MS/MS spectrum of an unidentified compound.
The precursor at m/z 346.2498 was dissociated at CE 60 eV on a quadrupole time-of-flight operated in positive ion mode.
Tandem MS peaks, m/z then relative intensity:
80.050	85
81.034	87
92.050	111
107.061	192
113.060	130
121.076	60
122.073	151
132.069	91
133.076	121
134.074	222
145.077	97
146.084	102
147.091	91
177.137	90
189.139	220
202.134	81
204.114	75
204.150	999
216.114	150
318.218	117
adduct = [M+H]+
formula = C20H31N3O2
smiles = COCCC1(C(=O)NCc2ccnc(N3CCCCCC3)c2)CCC1
